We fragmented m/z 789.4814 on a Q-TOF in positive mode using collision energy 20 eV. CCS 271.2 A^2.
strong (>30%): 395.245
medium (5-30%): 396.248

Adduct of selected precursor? [2M+H]+. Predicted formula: C23H30N4O2. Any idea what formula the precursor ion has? C46H61N8O4+.
